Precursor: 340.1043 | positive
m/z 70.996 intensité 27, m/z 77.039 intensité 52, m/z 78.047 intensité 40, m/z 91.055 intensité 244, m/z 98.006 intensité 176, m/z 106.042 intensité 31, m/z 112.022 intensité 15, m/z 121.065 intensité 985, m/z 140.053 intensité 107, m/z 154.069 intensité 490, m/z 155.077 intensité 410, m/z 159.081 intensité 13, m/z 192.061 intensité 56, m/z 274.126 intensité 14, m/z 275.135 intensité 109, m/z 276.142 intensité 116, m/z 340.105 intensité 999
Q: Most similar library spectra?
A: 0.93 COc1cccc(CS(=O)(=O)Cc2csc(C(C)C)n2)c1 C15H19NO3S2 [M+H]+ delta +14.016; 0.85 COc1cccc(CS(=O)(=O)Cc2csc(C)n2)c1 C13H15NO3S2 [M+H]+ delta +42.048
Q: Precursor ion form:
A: [M+H]+
Q: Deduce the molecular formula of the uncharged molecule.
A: C16H21NO3S2
Q: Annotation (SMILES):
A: COc1cccc(CS(=O)(=O)Cc2csc(C(C)(C)C)n2)c1
Q: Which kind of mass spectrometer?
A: Bruker timsTOF Pro 2
Q: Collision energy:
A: stepped 20/40/60 eV
Q: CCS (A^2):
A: 171.8
